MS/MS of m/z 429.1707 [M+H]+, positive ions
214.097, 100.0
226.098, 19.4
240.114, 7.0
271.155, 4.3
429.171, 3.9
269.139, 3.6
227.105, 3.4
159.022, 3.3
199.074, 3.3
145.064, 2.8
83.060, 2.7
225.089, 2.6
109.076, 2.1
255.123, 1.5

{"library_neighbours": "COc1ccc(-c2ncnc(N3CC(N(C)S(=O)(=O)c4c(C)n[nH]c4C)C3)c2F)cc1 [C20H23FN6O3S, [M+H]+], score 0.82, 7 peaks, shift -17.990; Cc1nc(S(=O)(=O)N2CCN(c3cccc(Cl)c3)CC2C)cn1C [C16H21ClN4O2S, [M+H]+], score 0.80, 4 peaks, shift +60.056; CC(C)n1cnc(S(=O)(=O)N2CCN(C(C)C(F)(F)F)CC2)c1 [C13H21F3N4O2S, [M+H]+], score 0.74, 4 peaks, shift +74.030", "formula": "C20H24N6O3S", "fragments": "240.114 C14H14N3O+, 226.098 C13H12N3O+, 214.097 C12H12N3O+", "smiles": "COc1ccccc1-c1ccc(N2CC(N(C)S(=O)(=O)c3c(C)n[nH]c3C)C2)nn1", "instrument": "Orbitrap ID-X", "collision_energy": "NCE 45%"}
